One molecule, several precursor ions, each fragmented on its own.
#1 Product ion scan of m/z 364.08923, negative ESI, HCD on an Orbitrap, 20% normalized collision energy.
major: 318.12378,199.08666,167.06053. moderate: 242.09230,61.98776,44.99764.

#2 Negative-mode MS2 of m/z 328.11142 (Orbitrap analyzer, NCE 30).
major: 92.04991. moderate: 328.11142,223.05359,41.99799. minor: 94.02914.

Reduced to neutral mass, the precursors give 329.1198 from 364.08923 as [M+Cl]-; 329.1187 from 328.11142 as [M-H]-.
FORMULA	C17H19N3O2S
FRAGMENTS	from the [M+Cl]- precursor, 242.09230 C13H12N3O2-
SMILES	O=C(NCCc1ccncc1)c1ccc(OC2CCSC2)nc1
